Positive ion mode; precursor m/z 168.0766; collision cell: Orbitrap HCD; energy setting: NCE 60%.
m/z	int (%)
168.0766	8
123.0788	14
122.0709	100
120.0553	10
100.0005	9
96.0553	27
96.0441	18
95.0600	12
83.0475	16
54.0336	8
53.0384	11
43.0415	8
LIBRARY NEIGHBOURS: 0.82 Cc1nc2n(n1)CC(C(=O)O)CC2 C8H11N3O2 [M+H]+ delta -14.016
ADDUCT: [M+H]+
CANDIDATE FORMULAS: C7H9N3O2 (-0.9 ppm)
FORMULA: C7H9N3O2
PRECURSOR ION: C7H10N3O2+
NEUTRAL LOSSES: CH2O2 (formic acid (or H2O + CO)) to 122.0709
GROUPS: carboxylic acid
SMILES: O=C(O)C1CCCc2ncnn21
